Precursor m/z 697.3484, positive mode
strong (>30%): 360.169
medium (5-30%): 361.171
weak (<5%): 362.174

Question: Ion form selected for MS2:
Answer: [2M+Na]+
Question: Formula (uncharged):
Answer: C20H23N3O2
Question: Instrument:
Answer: Bruker timsTOF Pro 2
Question: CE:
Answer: 40 eV
Question: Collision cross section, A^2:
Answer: 274.0
